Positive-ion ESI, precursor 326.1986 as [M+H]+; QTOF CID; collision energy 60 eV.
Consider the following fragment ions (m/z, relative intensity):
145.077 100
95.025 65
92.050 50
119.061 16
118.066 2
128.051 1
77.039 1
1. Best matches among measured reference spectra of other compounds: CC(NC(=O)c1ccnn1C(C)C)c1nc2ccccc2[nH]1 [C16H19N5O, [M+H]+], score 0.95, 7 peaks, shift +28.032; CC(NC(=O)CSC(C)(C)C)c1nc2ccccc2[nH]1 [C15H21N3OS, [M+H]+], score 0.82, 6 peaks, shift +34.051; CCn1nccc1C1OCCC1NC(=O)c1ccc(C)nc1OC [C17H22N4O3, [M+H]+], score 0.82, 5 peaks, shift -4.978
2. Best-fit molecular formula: C18H23N5O
3. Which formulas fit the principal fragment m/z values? 145.077 C9H9N2+; 119.061 C7H7N2+; 95.025 C4H3N2O+; 92.050 C6H6N+
4. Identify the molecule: N-[1-(1H-1,3-benzodiazol-2-yl)ethyl]-1-(pentan-3-yl)-1H-pyrazole-5-carboxamide
5. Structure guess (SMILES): CCC(CC)n1nccc1C(=O)NC(C)c1nc2ccccc2[nH]1
